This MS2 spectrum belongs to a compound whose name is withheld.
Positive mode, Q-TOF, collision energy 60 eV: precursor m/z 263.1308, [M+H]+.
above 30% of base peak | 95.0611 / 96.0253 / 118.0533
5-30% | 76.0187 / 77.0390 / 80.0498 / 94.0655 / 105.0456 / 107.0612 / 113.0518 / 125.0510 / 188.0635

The [M+H]+ assignment implies a neutral mass of 263.1308 - 1.0073 = 262.1235 Da.
My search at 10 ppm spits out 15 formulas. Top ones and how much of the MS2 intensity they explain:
C13H15FN4O +2.0 ppm, 100%
C10H16F2N4O2 -2.3 ppm, 79%
C8H18N6O2S +8.9 ppm, 74%
Most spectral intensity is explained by C13H15FN4O; it sits at +2.0 ppm with RDBE 8.
Main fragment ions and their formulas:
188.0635 C10H7FN3+, loss of C3H9NO
125.0510 C6H6FN2+, loss of C7H10N2O
113.0518 C5H6FN2+, loss of C8H10N2O
96.0253 C5H3FN+, loss of C8H13N3O
80.0498 C5H6N+, loss of C8H10FN3O
76.0187 C5H2N+, loss of C8H14FN3O
Portions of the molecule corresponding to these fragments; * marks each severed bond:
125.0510 *C(*)Nc1ncccc1F
113.0518 *Nc1ncccc1F
96.0253 *c1ncccc1F
80.0498 *c1cccnc1*
Annotation: Cn1cc(C2OCCC2Nc2ncccc2F)cn1, C13H15FN4O
